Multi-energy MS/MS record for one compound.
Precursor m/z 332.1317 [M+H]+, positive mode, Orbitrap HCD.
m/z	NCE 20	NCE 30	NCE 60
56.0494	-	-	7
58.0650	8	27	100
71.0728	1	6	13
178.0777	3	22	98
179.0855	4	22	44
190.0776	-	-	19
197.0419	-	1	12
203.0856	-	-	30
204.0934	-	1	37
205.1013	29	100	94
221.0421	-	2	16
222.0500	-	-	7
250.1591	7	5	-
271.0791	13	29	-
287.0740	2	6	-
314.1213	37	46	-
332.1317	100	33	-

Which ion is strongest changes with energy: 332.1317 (C18H22NO3S+) at the low end, 58.0650 (C3H8N+) at the high end.
1. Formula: C18H21NO3S
2. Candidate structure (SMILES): CN(C)CCC1c2ccccc2C(O)c2ccccc2S1(=O)=O
3. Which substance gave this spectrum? 6-[2-(dimethylamino)ethyl]-6,11-dihydrodibenzo[b,e]thiepin-11-ol 5,5-dioxide
